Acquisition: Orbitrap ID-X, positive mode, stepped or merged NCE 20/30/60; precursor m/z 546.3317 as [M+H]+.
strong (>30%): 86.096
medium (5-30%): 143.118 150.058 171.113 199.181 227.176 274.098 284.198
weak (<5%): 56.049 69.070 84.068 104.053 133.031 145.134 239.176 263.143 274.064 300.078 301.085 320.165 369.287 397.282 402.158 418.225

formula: C25H47N5O6S
smiles: NC(C(=O)NC(C(=O)NCC(=O)NC(CC(C)C)C(=O)NC(CCSC)C(=O)O)C(C)CC)C(C)CC
